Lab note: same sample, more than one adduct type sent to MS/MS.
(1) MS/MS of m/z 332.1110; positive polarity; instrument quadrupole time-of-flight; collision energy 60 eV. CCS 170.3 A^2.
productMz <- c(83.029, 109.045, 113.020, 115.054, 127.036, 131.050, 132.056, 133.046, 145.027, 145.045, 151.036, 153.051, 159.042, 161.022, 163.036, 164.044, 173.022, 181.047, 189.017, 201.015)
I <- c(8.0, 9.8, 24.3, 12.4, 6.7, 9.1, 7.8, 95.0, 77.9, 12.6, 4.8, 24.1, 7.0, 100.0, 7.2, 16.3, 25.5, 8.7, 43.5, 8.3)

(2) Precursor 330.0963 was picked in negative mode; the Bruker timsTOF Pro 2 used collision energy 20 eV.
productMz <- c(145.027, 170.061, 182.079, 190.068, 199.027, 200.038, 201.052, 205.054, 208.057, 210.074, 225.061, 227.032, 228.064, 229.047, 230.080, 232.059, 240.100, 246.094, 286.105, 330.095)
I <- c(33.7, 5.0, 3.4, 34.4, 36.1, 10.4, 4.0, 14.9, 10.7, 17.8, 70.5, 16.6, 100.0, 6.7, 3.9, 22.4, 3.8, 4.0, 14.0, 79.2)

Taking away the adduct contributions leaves 331.1037 from 332.1110 as [M+H]+; 331.1036 from 330.0963 as [M-H]-.
Formula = C15H16F3NO4
Fragments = from the [M-H]- precursor, 232.059 C10H9F3NO2-; 228.064 C11H9F3NO-; 225.061 C11H9F2NO2-; 210.074 C11H10F2NO-; 145.027 C7H4F3-
Smiles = C=CCOc1ccc(C(F)(F)F)cc1C(=O)N(CC)CC(=O)O
